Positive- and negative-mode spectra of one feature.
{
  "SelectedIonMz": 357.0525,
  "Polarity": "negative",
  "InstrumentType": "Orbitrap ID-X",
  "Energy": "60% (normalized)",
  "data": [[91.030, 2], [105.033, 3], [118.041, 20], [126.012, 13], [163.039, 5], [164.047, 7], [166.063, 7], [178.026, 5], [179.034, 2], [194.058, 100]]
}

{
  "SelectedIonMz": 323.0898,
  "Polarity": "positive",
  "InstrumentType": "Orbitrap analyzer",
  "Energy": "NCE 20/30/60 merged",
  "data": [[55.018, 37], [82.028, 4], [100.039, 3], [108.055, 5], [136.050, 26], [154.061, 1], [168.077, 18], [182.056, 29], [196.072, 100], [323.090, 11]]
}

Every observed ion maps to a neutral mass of 322.0831 from 357.0525 as [M+Cl]-; 322.0825 from 323.0898 as [M+H]+.
FORMULA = C14H15ClN4O3
FRAGMENTS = from the [M+H]+ precursor, 196.072 C8H10N3O3+; 182.056 C7H8N3O3+; 168.077 C7H10N3O2+; 136.050 C6H6N3O+; 108.055 C5H6N3+
NAME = 2-[2-AMINO-4-(METHOXYMETHYL)-6-OXO-1,6-DIHYDROPYRIMIDIN-1-YL]-N-(4-CHLOROPHENYL)ACETAMIDE
SMILES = COCc1cc(=O)n(CC(=O)Nc2ccc(Cl)cc2)c(N)n1
